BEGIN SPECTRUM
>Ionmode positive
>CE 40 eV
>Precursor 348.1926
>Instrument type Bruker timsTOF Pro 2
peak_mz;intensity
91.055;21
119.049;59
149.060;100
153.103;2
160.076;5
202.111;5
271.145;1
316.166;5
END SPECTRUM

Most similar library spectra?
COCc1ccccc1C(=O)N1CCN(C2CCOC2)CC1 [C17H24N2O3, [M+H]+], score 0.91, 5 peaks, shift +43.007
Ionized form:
[M+H]+
Write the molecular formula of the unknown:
C18H25N3O4
Annotated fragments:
149.060 C9H9O2+; 119.049 C8H7O+; 91.055 C7H7+
Signature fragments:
91.055 = benzyl/tropylium
Q: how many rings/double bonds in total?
8
In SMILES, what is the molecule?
COCc1ccccc1C(=O)N1CCN(C2(C(N)=O)CCOC2)CC1
Name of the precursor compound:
3-{4-[2-(methoxymethyl)benzoyl]piperazin-1-yl}oxolane-3-carboxamide
